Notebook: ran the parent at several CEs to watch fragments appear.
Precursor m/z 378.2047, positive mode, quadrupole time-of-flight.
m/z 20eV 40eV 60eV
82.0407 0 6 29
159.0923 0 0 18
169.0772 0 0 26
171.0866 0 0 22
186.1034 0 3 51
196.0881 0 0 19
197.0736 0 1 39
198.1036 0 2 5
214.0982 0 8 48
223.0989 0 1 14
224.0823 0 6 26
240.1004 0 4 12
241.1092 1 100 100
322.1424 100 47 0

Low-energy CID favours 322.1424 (C16H16N7O+), whereas high-energy CID favours 241.1092 (C13H13N4O+).
What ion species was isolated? [M+H]+. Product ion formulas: 322.1424 C16H16N7O+; 241.1092 C13H13N4O+; 240.1004 C11H10N7+; 224.0823 C13H10N3O+; 223.0989 C13H11N4+; 82.0407 C3H4N3+. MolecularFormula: C20H23N7O. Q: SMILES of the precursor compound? Cc1cc(C)cc(-n2ncc3c(=O)n(Cc4ncnn4C(C)(C)C)cnc32)c1.
